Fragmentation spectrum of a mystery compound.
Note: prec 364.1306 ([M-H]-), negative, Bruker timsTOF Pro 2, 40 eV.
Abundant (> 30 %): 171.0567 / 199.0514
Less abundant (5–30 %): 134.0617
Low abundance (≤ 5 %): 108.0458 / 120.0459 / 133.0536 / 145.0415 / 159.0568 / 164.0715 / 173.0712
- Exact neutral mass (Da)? 365.1376
- What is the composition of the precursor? C20H18N3O4-
- Assign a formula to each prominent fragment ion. 199.0514 C11H7N2O2-, 171.0567 C10H7N2O-, 134.0617 C8H8NO-, 120.0459 C7H6NO-, 108.0458 C6H6NO-
- Which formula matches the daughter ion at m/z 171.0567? C10H7N2O-
- Determine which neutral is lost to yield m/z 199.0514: C9H11NO2
- Which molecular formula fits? C20H19N3O4
- Note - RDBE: 13
- Predicted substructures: amide; benzene ring; pyrimidine
- Give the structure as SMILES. O=C(CCc1nc2ccccc2c(=O)[nH]1)Nc1ccc2c(c1)OCCCO2
